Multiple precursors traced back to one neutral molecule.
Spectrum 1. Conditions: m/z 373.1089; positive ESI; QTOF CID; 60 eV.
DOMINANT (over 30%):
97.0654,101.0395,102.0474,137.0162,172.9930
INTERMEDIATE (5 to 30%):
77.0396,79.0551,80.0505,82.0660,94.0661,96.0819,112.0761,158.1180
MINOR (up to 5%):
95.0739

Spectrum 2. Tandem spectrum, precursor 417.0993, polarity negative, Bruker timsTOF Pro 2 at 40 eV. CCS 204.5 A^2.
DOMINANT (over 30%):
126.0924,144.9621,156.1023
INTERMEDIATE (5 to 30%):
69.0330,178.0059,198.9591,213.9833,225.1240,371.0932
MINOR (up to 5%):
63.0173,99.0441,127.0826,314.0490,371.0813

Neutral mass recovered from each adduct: 372.1016 from 373.1089 as [M+H]+; 372.1011 from 417.0993 as [M+HCOO]-.
FORMULA: C17H22Cl2N2O3
FRAGMENTS: from the [M+H]+ precursor, 172.9930 C8H7Cl2+; 137.0162 C8H6Cl+; 102.0474 C8H6+; 101.0395 C8H5+; 97.0654 C6H9O+
SMILES: CC(NC(=O)N1CCOC2(CCOCC2)C1)c1cc(Cl)ccc1Cl
